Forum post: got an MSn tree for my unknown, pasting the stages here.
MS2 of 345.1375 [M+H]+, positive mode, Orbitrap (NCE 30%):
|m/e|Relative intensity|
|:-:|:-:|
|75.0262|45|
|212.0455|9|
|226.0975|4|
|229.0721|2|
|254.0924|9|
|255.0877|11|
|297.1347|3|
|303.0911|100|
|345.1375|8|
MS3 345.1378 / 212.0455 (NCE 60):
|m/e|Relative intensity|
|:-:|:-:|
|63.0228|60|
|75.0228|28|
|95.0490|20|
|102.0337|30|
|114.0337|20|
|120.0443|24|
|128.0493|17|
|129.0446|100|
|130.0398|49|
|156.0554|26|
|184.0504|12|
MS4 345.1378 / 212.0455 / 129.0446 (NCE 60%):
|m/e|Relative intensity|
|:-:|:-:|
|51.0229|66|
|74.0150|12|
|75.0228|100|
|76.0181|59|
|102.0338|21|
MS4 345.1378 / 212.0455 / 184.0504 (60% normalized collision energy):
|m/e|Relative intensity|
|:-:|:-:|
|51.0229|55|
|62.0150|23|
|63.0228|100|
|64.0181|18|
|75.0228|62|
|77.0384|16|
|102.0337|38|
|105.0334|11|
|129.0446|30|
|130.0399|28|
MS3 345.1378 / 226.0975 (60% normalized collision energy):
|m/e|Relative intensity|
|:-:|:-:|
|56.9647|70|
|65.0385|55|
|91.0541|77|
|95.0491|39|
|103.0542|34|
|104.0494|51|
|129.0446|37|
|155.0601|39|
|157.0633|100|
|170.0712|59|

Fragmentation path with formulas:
C17H21N4O2S+, minus C6H15NS gives C11H6N3O2+, minus CO gives C10H6N3O+
C17H21N4O2S+, minus C4H9NOS gives C13H12N3O+
- Chemical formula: C17H20N4O2S
- Annotated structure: CSCCNC(=O)c1cc(-c2ccco2)nc2c1cnn2C(C)C
